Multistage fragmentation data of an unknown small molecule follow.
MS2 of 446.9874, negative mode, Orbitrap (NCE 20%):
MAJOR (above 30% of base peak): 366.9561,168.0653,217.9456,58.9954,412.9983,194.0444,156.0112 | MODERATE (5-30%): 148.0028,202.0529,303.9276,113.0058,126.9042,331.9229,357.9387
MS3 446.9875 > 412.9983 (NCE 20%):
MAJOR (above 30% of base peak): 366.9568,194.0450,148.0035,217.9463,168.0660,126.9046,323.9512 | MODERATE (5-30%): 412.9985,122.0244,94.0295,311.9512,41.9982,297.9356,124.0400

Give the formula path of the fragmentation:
C15H16IN2O4S- -(H2S)-> C15H14IN2O4-
- Precursor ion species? [M-H]-
- What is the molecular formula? C15H17IN2O4S
- Tentative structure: CCOC(=O)C(N)CSC1CC(=O)N(c2ccc(I)cc2)C1=O
